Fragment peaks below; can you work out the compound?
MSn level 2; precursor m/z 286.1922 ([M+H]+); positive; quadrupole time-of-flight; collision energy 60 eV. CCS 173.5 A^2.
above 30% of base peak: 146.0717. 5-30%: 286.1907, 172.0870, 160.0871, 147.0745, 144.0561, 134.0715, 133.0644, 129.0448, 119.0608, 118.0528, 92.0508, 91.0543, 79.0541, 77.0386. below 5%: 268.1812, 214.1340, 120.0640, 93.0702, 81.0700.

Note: [M+H]+ assumed; M = 286.1922 - 1.0073 = 285.1849 Da.
With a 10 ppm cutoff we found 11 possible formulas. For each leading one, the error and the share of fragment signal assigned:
C14H24FN3O2 -1.2 ppm, 16%
C17H23N3O +2.8 ppm, 91%
C15H28NO2P -3.0 ppm, 14%
C10H20FN9 +8.3 ppm, 42%
Under C17H23N3O, m/z 268.1812 reads as C17H22N3+; under C10H20FN9 it has no valid formula.
Given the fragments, C17H23N3O is the most plausible formula (+2.8 ppm; RDBE 8).
Here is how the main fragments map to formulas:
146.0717 C8H8N3+, loss of C9H16O
134.0715 C7H8N3+, loss of C10H16O
119.0608 C7H7N2+, loss of C10H17NO
118.0528 C7H6N2+, loss of C10H18NO
91.0543 C7H7+, loss of C10H17N3O
79.0541 C6H7+, loss of C11H17N3O
77.0386 C6H5+, loss of C11H19N3O; phenyl
What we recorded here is 3-(1H-1,3-benzodiazol-2-yl)-3-azaspiro[5.5]undecan-9-ol, with formula C17H23N3O and SMILES c1cccc2[nH]c(N3CCC4(CCC(O)CC4)CC3)nc12.
